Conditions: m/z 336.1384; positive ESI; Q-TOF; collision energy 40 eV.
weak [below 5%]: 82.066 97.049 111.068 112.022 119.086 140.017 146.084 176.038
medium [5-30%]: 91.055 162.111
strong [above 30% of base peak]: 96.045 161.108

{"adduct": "[M+H]+", "formula": "C16H21N3O3S", "fragments": "161.108 C10H13N2+, 119.086 C9H11+, 91.055 C7H7+", "diagnostic_ions": "91.055 = benzyl/tropylium", "smiles": "CC(C)c1ccc(-c2noc(CC3CNCCS3(=O)=O)n2)cc1", "name": "2-({3-[4-(propan-2-yl)phenyl]-1,2,4-oxadiazol-5-yl}methyl)-1lambda6-thiomorpholine-1,1-dione"}
